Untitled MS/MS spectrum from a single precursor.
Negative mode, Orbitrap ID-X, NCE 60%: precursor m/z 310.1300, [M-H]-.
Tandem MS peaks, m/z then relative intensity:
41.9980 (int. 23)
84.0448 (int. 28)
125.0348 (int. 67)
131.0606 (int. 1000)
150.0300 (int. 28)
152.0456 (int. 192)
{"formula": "C16H17N5O2", "groups": "aniline nitrogen; benzene ring; imidazole; pyrimidine", "smiles": "Cc1nc2ccccc2n1C1CN(c2cc(=O)n(C)c(=O)[nH]2)C1"}
